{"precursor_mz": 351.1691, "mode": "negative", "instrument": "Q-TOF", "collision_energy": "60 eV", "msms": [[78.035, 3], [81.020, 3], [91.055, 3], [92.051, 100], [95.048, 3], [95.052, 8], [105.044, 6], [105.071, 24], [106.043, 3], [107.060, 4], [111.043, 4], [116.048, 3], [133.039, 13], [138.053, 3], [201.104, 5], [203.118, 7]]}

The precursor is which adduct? [M-H]-. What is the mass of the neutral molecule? 352.1787. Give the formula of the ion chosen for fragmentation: C21H23N2O3-. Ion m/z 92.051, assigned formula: C6H6N-. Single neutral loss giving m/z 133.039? C14H18O2. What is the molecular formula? C21H24N2O3. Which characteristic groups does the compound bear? carboxylic acid; amide; benzene ring; pyridine. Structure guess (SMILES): Cc1ccccc1CN(Cc1ccccn1)C(=O)C1CCC(C(=O)O)C1. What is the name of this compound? 3-{[(2-methylphenyl)methyl][(pyridin-2-yl)methyl]carbamoyl}cyclopentane-1-carboxylic acid.
